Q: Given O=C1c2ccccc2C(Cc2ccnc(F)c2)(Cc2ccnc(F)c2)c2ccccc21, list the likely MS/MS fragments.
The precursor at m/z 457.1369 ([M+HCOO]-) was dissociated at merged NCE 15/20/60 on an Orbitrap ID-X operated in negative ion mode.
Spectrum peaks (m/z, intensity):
| m/z | relative abundance |
| :--- | :--- |
| 44.998 | 999 |
| 110.041 | 121 |
| 411.129 | 75 |
